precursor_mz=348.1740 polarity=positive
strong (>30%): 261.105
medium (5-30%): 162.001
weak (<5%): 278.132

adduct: [M+H]+
candidate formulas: C18H25N3O2S (-0.1 ppm), C17H27ClFNO3 (+1.1 ppm), C18H22F5N (-1.5 ppm), C26H21N (-1.9 ppm), C11H25N9S2 (-2.0 ppm); 28 CHNOPSFCl formulas within 5 ppm
formula: C18H25N3O2S
smiles: CC(C)C(=O)NC(=S)Nc1ccc(C(=O)N2CCCCCC2)cc1
name: N-[4-(1-azepanylcarbonyl)phenyl]-N'-isobutyrylthiourea
instrument: Orbitrap ID-X
collision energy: 30% (normalized)
